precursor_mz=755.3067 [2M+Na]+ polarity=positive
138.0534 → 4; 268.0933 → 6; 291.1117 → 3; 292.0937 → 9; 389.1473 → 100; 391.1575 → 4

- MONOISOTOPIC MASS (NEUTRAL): 366.1580
- Write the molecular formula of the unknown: C21H22N2O4
- Key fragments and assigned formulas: 389.1473 C21H22N2NaO4+, 291.1117 C18H15N2O2+, 138.0534 C5H9NNaO2+
- What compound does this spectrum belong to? 1-{[3-phenyl-3-(phenylformamido)propanamido]methyl}cyclopropane-1-carboxylic acid
- SMILES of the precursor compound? c1(C(=O)NC(CC(=O)NCC2(C(=O)O)CC2)c2ccccc2)ccccc1
- Which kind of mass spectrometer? Bruker timsTOF Pro 2
- CE: 60 eV
- Collision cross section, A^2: 275.8
